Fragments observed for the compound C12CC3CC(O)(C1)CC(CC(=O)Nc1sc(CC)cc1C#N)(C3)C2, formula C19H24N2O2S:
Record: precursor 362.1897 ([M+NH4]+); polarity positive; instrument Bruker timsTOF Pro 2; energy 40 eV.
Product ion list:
LARGE [> 30 %]: [133.102 153.049]
MEDIUM [5–30 %]: [91.055 93.070 105.071 147.117 175.112 195.060 271.091 310.128 327.153]
SMALL [≤ 5 %]: [119.086 131.086 157.102 193.080 235.092 282.132 285.106 285.143 299.158]
CCS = 189.2
